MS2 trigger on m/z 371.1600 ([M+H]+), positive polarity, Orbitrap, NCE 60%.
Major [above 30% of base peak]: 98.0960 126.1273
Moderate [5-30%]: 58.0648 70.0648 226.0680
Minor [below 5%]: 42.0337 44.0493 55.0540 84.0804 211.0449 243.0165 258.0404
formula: C21H26N2S2
smiles: CSc1ccc2c(c1)N(CCC1CCCCN1C)c1ccccc1S2
